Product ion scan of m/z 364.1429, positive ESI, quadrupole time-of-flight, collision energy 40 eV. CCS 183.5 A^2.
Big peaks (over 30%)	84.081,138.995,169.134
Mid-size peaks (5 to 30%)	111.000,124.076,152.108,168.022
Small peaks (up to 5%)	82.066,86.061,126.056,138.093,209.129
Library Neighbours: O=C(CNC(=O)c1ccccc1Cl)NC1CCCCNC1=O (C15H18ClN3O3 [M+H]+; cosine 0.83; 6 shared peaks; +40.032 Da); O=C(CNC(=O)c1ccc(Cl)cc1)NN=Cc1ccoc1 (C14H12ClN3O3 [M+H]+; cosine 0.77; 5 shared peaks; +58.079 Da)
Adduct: [M+H]+
Neutral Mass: 363.1350
Formula: C18H22ClN3O3
Fragments: 169.134 C9H17N2O+; 168.022 C8H7ClNO+; 152.108 C9H14NO+; 138.995 C7H4ClO+; 124.076 C7H10NO+; 111.000 C6H4Cl+; 84.081 C5H10N+; 82.066 C5H8N+
Smiles: c1ccc(C(=O)NCC(=O)N2CCC(N3CCCC3=O)CC2)cc1Cl
Name: 3-chloro-N-{2-oxo-2-[4-(2-oxopyrrolidin-1-yl)piperidin-1-yl]ethyl}benzamide
